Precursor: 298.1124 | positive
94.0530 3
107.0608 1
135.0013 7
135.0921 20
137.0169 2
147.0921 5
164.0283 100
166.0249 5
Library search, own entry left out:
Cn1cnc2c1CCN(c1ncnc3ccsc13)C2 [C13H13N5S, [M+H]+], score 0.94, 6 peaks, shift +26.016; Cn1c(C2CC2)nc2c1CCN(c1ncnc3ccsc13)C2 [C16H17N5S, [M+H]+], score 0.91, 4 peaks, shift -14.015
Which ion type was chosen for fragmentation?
[M+H]+
Formula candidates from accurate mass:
C15H15N5S (+1.0 ppm), C11H18ClF2N3O2 (-1.5 ppm), C7H16F5N5S (+1.6 ppm); 32 CHNOPSFCl formulas within 10 ppm
Elemental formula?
C15H15N5S
Annotation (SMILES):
c1nc(N2CCc3c(ncn3C3CC3)C2)c2sccc2n1
Instrument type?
Bruker timsTOF Pro 2
Collision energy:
40 eV
Collision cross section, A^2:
168.6
